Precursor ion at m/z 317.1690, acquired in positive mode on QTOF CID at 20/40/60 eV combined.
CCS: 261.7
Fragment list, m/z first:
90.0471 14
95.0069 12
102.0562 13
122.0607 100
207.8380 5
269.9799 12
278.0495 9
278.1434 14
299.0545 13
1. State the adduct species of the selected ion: [M+H]+
2. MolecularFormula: C18H24N2OS
3. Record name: 2,5-dimethyl-N-[2-(phenylsulfanyl)ethyl]-1-(propan-2-yl)-1H-pyrrole-3-carboxamide
4. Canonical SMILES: Cc1cc(C(=O)NCCSc2ccccc2)c(C)n1C(C)C
